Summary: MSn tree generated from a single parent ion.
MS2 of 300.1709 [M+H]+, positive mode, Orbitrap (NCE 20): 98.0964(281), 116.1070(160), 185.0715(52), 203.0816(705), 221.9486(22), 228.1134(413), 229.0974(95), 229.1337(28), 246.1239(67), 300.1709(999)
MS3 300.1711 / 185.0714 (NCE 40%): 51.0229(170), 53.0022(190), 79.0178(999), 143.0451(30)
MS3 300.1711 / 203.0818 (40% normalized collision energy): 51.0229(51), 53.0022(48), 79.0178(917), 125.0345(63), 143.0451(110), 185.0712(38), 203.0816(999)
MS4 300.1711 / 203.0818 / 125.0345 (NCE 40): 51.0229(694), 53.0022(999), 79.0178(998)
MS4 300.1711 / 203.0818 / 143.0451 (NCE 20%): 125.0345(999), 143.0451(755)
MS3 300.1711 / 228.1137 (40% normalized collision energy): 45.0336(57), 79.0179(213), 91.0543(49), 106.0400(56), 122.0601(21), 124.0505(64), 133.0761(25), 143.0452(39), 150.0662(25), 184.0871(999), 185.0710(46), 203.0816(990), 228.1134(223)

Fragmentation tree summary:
C17H22N3O2+, minus C6H13NO gives C11H9N2O+
C17H22N3O2+, minus C6H11N gives C11H11N2O2+
C17H22N3O2+, minus C4H8O gives C13H14N3O+
Q: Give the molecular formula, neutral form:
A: C17H21N3O2
Q: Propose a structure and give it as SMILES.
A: c1cccc(Cc2cc(C(=O)N3CCOC(CC)C3)n[nH]2)c1
